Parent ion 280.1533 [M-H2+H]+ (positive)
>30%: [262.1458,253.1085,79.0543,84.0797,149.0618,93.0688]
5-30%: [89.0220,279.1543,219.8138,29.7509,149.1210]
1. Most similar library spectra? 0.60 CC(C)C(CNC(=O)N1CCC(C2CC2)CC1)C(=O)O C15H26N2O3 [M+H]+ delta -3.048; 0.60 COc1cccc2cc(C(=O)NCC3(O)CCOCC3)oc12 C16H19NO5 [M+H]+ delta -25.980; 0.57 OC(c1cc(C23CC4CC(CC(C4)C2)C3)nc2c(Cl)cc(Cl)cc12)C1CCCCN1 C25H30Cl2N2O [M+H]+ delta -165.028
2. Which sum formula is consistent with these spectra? C15H23NO4
3. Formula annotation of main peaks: 262.1458 C15H20NO3+, 149.1210 C10H15N+, 149.0618 C9H9O2+, 93.0688 C7H9+, 84.0797 C5H10N+, 79.0543 C6H7+
4. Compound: N-[(4-hydroxyoxan-4-yl)methyl]-2-methyl-5-(propan-2-yl)furan-3-carboxamide
5. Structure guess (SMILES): Cc1oc(C(C)C)cc1C(=O)NCC1(O)CCOCC1
6. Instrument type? Bruker timsTOF Pro 2
7. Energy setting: 20/40/60 eV combined
8. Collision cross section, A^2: 167.8
